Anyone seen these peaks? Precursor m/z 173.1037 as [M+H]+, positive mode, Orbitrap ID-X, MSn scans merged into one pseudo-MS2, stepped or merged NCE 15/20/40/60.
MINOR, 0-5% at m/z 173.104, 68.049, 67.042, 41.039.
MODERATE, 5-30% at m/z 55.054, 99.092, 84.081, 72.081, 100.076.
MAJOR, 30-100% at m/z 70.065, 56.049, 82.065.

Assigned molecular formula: C6H12N4O2. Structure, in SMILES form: [N-]=[N+]=NCCCCC(N)C(=O)O. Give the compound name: azidonorleucine.
